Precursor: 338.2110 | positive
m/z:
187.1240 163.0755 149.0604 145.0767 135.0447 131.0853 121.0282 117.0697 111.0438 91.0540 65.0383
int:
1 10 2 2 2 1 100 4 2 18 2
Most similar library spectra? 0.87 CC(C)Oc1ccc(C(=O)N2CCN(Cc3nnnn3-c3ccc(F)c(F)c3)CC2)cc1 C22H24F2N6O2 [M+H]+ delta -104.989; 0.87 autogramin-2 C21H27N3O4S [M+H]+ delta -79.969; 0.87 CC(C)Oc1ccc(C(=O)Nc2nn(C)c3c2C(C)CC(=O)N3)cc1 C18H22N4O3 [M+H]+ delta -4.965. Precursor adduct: [M+H]+. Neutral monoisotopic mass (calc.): 337.2042. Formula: C22H27NO2. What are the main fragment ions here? 163.0755 C10H11O2+, 121.0282 C7H5O2+, 117.0697 C9H9+, 91.0540 C7H7+. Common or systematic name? 4-benzyl-1-(4-propoxybenzoyl)piperidine. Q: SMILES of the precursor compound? CCCOc1ccc(C(=O)N2CCC(Cc3ccccc3)CC2)cc1. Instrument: Orbitrap ID-X. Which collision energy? 60% (normalized).
